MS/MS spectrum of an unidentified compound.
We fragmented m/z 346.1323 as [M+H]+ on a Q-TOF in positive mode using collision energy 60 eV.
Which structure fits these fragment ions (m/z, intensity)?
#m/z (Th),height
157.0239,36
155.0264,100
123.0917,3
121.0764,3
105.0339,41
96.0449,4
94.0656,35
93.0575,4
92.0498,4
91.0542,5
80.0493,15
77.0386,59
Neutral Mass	345.1244
Precursor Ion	C18H21ClN3O2+
Fragments	155.0264 C8H8ClO+; 105.0339 C7H5O+; 94.0656 C6H8N+; 80.0493 C5H6N+; 77.0386 C6H5+
Diagnostic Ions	91.0542 = benzyl/tropylium; 77.0386 = phenyl
Formula	C18H20ClN3O2
Rdbe	10
Groups	lactam, methoxy, secondary amine, benzene ring, pyridine, aryl chloride
Smiles	COc1ccc(CNC2CC(=O)N(C)C2c2cccnc2)cc1Cl
